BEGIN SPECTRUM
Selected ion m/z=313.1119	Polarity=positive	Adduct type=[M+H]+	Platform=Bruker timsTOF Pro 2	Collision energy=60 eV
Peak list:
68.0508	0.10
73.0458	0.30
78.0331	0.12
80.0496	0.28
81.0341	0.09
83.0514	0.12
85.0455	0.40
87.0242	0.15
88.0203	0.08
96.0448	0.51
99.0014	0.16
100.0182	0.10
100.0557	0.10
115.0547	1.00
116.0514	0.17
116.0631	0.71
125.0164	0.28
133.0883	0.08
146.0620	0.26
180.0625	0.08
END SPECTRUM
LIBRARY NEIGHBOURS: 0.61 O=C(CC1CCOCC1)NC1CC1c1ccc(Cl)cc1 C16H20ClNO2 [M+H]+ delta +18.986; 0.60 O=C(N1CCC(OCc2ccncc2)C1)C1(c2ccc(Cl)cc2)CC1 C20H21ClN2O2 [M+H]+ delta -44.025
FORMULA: C15H18ClFN2O2
RDBE: 7
NAME: N-[(1R,2S)-2-(4-chlorophenyl)cyclopropyl]-3-fluoro-3-(hydroxymethyl)pyrrolidine-1-carboxamide
SMILES: O=C(NC1CC1c1ccc(Cl)cc1)N1CCC(F)(CO)C1
